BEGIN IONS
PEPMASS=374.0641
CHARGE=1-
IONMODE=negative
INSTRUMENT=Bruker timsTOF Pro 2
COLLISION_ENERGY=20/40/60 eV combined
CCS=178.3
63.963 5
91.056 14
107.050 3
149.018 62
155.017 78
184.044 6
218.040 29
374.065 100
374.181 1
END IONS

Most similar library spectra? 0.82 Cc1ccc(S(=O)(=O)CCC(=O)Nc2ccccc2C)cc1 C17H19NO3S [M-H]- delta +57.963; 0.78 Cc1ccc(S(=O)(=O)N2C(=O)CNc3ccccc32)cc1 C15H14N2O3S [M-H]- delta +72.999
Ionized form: [M-H]-
Exact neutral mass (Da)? 375.0711
Elemental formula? C17H17N3O3S2
Q: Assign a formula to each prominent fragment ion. 218.040 C10H8N3OS-, 155.017 C7H7O2S-, 149.018 C7H5N2S-
Which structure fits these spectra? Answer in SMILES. Cc1ccc(S(=O)(=O)N(C)CC(=O)Nc2nc3ccccc3s2)cc1
What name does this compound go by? N-(1,3-benzothiazol-2-yl)-2-(N-methyl-4-methylbenzenesulfonamido)acetamide
